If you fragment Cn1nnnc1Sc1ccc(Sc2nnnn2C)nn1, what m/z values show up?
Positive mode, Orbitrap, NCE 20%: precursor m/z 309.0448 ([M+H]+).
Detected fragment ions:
42.0339|26 45.9746|341 55.0291|68 63.9436|50 79.0211|30 83.0352|226[C2H3N4+] 87.0011|649 88.0089|26 105.0334|24 112.0089|92[C4H4N2S+] 113.9593|77 118.9732|109 119.9810|133 165.0230|1000 166.0307|58 198.0028|372 212.9757|33
